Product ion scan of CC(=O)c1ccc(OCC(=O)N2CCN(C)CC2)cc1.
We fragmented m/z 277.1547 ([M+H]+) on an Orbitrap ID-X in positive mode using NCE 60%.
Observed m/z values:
30-100% | 56.0492 / 57.0571 / 58.0649 / 70.0648 / 91.0539 / 99.0675 / 101.1070
5-30% | 42.0337 / 43.0177 / 44.0493 / 68.0492 / 69.0569 / 71.0726 / 83.0725 / 98.0834 / 99.0913 / 107.0488 / 119.0486 / 147.0551 / 149.0594
